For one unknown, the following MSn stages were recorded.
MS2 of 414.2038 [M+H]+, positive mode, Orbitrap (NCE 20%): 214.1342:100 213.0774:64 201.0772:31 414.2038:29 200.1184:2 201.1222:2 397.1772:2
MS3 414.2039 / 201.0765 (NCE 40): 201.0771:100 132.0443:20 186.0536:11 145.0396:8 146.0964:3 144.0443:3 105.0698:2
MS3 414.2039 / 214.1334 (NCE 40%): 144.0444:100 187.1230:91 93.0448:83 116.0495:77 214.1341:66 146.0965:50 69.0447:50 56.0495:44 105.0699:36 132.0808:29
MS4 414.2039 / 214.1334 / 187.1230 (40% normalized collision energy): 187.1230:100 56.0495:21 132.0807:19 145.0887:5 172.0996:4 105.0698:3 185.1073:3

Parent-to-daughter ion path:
C23H24N7O+, minus C13H15N3 gives C10H9N4O+
C23H24N7O+, minus C10H8N4O gives C13H16N3+, minus CHN gives C12H15N2+
formula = C23H23N7O
smiles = Cc1ccc(C)c(-n2ncc(NCc3nnc4n(C)c(=O)c5ccccc5n34)c2C)c1
